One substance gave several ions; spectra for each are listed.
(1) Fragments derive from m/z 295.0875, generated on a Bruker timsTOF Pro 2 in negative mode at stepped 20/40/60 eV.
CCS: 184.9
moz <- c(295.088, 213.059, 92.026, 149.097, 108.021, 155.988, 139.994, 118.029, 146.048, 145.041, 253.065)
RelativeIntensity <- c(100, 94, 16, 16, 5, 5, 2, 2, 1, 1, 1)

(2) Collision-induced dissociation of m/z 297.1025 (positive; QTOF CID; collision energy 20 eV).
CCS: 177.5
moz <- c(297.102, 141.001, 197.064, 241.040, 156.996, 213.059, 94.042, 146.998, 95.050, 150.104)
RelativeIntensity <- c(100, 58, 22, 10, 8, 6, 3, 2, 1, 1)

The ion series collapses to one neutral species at 296.0948 from 295.0875 as [M-H]-; 296.0952 from 297.1025 as [M+H]+.
What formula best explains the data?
C12H16N4O3S
Determine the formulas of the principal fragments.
from the [M-H]- precursor, 213.059 C10H13O3S-, 149.097 C10H13O-
Best-matching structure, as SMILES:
CC(C)COc1ccc(S(=O)(=O)Nc2c[nH]nn2)cc1
